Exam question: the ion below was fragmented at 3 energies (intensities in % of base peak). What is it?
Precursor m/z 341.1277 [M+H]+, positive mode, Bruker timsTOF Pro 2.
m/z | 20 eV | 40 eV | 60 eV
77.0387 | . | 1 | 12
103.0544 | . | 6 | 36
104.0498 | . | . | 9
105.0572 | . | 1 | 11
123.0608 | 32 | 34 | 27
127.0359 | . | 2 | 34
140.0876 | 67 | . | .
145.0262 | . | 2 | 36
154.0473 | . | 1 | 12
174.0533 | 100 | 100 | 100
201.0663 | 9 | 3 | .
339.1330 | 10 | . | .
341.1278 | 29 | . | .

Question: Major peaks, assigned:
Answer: 145.0262 C7H4F3+, 127.0359 C7H5F2+, 123.0608 C8H8F+, 105.0572 C7H7N+, 103.0544 C8H7+, 77.0387 C6H5+
Question: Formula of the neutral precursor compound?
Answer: C17H16F4N2O
Question: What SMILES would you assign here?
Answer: O=C(CNc1ccc(C(F)(F)F)cc1)NCCc1ccc(F)cc1
